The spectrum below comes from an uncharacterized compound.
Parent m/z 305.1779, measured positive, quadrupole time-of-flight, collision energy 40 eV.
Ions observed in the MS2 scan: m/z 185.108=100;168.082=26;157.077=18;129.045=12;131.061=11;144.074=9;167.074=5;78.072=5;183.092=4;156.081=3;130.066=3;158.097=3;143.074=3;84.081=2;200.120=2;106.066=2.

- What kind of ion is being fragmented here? [M+H]+
- Top-ranked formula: C16H21FN4O
- Best-matching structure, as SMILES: c1cccc(N2CCCC(NC(=O)NCCCF)C2)c1C#N
